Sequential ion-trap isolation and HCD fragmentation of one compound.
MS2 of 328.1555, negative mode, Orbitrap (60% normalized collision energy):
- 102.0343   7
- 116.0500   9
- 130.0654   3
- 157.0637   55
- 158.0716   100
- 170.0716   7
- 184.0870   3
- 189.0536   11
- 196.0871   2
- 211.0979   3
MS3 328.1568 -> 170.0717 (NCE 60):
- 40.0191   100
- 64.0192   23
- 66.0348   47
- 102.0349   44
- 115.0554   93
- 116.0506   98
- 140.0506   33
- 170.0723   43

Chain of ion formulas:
C20H18N5- -(C10H10N2)-> C10H8N3-
Which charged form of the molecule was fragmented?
[M-H]-
What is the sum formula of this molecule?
C20H19N5
2D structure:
N#Cc1ccc(CN2CCCC2c2nc(-c3ccccc3)n[nH]2)cc1
